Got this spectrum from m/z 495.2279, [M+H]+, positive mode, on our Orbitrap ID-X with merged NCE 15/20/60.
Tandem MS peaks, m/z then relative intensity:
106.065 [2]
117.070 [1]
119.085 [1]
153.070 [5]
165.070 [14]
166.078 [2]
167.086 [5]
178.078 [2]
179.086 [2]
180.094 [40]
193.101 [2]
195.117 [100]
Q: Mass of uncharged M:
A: 494.2206
Q: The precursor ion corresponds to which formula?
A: C31H31N2O4+
Q: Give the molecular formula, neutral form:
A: C31H30N2O4
Q: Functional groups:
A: amide; alcohol; benzene ring; furan
Q: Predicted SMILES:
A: Cc1ccc(C(NC(=O)Cc2ccc3oc(C(O)c4c(C)noc4C)cc3c2)c2ccccc2)c(C)c1
